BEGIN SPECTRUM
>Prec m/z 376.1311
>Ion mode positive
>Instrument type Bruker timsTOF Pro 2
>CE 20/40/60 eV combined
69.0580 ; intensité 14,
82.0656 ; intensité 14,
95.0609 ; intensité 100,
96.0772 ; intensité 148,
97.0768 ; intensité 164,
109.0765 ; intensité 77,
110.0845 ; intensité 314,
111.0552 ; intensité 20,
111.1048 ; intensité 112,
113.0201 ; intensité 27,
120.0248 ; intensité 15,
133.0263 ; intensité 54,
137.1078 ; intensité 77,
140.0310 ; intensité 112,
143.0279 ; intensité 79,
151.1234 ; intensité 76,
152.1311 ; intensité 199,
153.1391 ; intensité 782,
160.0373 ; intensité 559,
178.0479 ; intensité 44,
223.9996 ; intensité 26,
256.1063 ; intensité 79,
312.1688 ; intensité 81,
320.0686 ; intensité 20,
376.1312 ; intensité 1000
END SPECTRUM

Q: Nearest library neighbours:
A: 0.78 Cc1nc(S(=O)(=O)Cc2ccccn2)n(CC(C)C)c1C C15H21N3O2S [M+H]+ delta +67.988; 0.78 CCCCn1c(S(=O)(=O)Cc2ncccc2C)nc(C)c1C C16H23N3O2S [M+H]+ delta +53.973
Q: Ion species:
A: [M+H]+
Q: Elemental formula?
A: C16H20F3N3O2S
Q: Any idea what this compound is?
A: 2-{[(1-butyl-4,5-dimethyl-1H-imidazol-2-yl)sulfonyl]methyl}-5-(trifluoromethyl)pyridine
Q: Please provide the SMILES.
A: CCCCn1c(S(=O)(=O)Cc2ccc(C(F)(F)F)cn2)nc(C)c1C
